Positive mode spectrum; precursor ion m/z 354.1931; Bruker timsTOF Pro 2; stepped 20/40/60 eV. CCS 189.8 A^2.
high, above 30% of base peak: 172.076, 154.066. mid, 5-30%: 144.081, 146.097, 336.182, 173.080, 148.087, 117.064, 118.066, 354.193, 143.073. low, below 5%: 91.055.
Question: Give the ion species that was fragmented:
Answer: [M+H]+
Question: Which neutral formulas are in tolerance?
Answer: C19H23N5O2 (+1.8 ppm), C16H27ClF3N3 (+3.6 ppm), C16H27N5O2S (-7.7 ppm); 35 CHNOPSFCl formulas within 10 ppm
Question: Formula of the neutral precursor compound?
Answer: C19H23N5O2
Question: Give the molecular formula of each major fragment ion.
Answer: 336.182 C19H22N5O+, 172.076 C11H10NO+, 154.066 C11H8N+, 146.097 C10H12N+, 144.081 C10H10N+
Question: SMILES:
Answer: CCn1c(C(=O)NCC2CC(c3nnc[nH]3)CC2O)cc2ccccc21
Question: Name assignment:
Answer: 1-ethyl-N-{[(1S,2S,4R)-2-hydroxy-4-(4H-1,2,4-triazol-3-yl)cyclopentyl]methyl}-1H-indole-2-carboxamide
